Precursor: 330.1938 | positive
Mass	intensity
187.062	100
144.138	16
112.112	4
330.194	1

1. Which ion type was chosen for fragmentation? [M+H]+
2. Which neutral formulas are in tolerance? C14H24FN5O3 (+0.6 ppm), C16H28ClN3O2 (-1.5 ppm), C17H23N5O2 (+4.1 ppm), C13H28FNO7 (+4.7 ppm), C13H29ClFN3O3 (-4.9 ppm); 12 CHNOPSFCl formulas within 5 ppm
3. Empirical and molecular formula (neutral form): C17H23N5O2
4. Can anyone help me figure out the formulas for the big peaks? 187.062 C9H7N4O+, 144.138 C8H18NO+, 112.112 C7H14N+
5. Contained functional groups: methoxy; urea; pyridine; piperidine; pyrazole
6. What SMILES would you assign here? COCC1(C)CCN(C(=O)Nc2ccc(-n3cccn3)nc2)CC1
7. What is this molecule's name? 4-(methoxymethyl)-4-methyl-N-[6-(1H-pyrazol-1-yl)pyridin-3-yl]piperidine-1-carboxamide
8. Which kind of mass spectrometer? Orbitrap ID-X
9. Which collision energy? NCE 30
